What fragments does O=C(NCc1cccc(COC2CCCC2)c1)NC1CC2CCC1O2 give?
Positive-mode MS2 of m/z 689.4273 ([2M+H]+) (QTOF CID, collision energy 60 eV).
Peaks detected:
30-100% | 96.0820 [C6H10N+] 259.1438 [C15H19N2O2+]
5-30% | 195.0821
